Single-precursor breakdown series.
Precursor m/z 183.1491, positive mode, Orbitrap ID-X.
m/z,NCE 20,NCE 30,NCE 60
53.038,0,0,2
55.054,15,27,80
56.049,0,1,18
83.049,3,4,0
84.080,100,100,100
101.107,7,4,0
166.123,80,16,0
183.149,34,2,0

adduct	[M+H]+
formula	C10H18N2O
smiles	NC1CCCN(C(=O)C2CCC2)C1
